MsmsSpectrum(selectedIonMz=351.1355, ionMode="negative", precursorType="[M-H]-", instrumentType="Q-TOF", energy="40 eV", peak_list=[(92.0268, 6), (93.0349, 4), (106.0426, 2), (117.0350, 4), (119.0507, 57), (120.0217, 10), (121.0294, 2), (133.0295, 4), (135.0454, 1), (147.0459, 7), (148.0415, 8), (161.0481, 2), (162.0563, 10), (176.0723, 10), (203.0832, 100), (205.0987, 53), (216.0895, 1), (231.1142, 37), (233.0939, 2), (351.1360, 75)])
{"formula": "C20H20N2O4", "smiles": "O=C(c1ccc(O)cc1)N1CCN(C(=O)C2COc3ccccc32)CC1"}
